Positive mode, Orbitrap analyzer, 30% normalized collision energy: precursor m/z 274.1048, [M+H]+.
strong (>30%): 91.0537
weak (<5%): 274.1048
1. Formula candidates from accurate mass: C13H14F3NO2 (-0.5 ppm), C8H15ClF3N5 (+2.6 ppm), C6H14F3N7S (-3.0 ppm), C10H21ClFNO2S (+3.5 ppm), C16H13F2NO (+3.7 ppm); 15 CHNOPSFCl formulas within 5 ppm
2. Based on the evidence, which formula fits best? C13H14F3NO2
3. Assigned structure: O=C(O)C1CN(Cc2ccccc2)CC1C(F)(F)F
